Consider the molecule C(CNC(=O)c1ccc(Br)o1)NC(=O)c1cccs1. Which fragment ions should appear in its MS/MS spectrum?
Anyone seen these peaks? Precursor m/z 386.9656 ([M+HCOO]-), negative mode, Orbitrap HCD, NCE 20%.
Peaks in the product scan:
big peaks (>30%): 340.9590
mid-size peaks (5-30%): 41.9980; 44.9977; 78.9183; 195.0224; 256.9558
